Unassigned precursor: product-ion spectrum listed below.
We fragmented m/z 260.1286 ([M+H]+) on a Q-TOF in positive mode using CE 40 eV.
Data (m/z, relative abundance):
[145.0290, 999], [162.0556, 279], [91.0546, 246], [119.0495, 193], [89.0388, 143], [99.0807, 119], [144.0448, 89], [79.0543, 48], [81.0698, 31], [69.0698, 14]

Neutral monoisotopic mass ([M+H]+): 260.1286 - 1.0073 = 259.1213 Da
Entry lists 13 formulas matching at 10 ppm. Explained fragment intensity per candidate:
C6H19FN5O3P +1.4 ppm, 96%
C15H17NO3 +1.9 ppm, 100%
C8H14FN7O2 +7.8 ppm, 100%
Equal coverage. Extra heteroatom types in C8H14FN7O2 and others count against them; C15H17NO3 stands (+1.9 ppm, RDBE 8).
Proposed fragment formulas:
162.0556 C9H8NO2+, loss of C6H10O
145.0290 C9H5O2+, loss of C6H13NO
119.0495 C8H7O+, loss of C7H11NO2
91.0546 C7H7+, loss of C8H11NO3
89.0388 C7H5+, loss of C8H13NO3
Which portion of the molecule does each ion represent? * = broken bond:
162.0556 *NC(=O)c1cc2ccccc2o1
145.0290 *C(=O)c1cc2ccccc2o1
119.0495 *c1cc2ccccc2o1
These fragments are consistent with N-(3-methyloxan-3-yl)-1-benzofuran-2-carboxamide, C15H17NO3 (CC1(NC(=O)c2cc3ccccc3o2)CCCOC1).
